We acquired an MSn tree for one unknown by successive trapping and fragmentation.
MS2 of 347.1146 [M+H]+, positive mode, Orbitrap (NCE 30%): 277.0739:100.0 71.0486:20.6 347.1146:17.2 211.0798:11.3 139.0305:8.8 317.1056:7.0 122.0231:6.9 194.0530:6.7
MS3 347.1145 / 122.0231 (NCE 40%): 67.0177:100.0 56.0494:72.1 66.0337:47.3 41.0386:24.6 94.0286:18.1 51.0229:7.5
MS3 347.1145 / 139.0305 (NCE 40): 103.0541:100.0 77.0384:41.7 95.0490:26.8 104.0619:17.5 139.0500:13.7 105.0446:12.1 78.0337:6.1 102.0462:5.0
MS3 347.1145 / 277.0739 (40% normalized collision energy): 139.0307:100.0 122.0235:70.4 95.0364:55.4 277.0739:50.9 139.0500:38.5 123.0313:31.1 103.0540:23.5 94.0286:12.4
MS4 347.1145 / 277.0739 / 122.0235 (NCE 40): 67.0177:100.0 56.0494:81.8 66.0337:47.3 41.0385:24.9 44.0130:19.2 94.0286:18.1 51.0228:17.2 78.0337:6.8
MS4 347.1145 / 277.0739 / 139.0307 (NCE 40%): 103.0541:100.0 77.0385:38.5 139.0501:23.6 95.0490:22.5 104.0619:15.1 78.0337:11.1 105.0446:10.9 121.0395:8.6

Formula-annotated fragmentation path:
C18H20ClN2O3+, minus C12H16ClNO gives C6H4NO2+
C18H20ClN2O3+, minus C10H12N2O3 gives C8H8Cl+
C18H20ClN2O3+, minus C4H6O gives C14H14ClN2O2+, minus C8H10ClN gives C6H4NO2+
C18H20ClN2O3+, minus C4H6O gives C14H14ClN2O2+, minus C6H6N2O2 gives C8H8Cl+
- Chemical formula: C18H19ClN2O3
- Annotated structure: O=C(NCCc1ccc(Cl)cc1)c1ccnc(OC2CCOC2)c1
